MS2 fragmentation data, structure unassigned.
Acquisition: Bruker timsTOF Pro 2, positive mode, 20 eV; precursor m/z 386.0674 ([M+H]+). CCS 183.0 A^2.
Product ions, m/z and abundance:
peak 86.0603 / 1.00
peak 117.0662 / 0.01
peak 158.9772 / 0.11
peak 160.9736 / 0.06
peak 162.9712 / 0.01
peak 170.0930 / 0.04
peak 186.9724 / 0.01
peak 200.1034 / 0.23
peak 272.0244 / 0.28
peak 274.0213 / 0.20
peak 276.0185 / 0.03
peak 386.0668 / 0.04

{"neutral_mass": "385.0596", "precursor_ion": "C16H18Cl2N3O4+", "fragments": "272.0244 C12H12Cl2NO2+, 200.1034 C8H14N3O3+, 170.0930 C7H12N3O2+, 158.9772 C7H5Cl2+, 86.0603 C4H8NO+", "formula": "C16H17Cl2N3O4", "rdbe": "9", "groups": "amide, methoxy, benzene ring, morpholine, aryl chloride", "smiles": "COCc1nc(C2COCCN2C(=O)Cc2c(Cl)cccc2Cl)no1"}
